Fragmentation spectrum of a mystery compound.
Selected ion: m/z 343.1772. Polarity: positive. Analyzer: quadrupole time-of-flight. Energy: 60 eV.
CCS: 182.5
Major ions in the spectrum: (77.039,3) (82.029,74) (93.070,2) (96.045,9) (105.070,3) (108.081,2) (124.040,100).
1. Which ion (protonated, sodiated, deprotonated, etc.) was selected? [M+H]+
2. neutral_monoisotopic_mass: 342.1692
3. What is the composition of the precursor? C18H23N4O3+
4. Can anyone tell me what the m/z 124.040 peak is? C6H6NO2+
5. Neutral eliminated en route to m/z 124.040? C12H17N3O
6. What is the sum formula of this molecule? C18H22N4O3
7. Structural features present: amide; pyrrolidine
8. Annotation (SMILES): Cc1nc(C(=O)N2CC3CCCC3(c3nnc(C4CC4)o3)C2)c(C)o1
